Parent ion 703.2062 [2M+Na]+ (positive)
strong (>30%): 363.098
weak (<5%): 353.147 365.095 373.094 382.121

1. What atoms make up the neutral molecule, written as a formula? C15H20N2O5S
2. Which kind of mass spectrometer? Bruker timsTOF Pro 2
3. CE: 40 eV
4. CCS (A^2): 253.8
